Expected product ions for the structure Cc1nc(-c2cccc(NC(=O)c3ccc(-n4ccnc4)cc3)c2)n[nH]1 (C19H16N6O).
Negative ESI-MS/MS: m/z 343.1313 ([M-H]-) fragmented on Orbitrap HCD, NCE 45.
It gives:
343.1334:47 287.0948:23 199.0627:999 171.0564:27 157.0645:46 156.0567:137 143.0613:509 67.0298:64
